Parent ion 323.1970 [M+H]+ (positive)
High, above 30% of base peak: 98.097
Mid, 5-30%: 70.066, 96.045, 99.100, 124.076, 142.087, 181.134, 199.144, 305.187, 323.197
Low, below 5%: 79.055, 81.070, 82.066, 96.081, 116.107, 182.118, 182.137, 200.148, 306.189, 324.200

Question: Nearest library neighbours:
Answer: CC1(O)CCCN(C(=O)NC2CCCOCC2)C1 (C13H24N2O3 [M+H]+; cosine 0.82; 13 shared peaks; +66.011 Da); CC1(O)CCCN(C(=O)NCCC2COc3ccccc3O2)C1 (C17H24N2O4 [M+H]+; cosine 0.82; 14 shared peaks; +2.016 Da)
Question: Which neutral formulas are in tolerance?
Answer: C17H26N2O4 (+1.4 ppm), C10H23F5N6 (-2.2 ppm), C11H27N6O3P (+4.6 ppm), C13H22N8O2 (+9.8 ppm); 24 CHNOPSFCl formulas within 10 ppm
Question: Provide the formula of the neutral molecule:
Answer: C17H26N2O4
Question: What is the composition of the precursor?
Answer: C17H27N2O4+
Question: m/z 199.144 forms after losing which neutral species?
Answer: C7H8O2
Question: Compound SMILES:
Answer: COc1ccc(OC(C)CNC(=O)N2CCCC(C)(O)C2)cc1
Question: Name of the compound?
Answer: 3-hydroxy-N-[2-(4-methoxyphenoxy)propyl]-3-methylpiperidine-1-carboxamide
Question: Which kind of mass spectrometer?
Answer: Bruker timsTOF Pro 2
Question: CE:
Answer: stepped 20/40/60 eV
Question: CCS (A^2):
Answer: 180.3
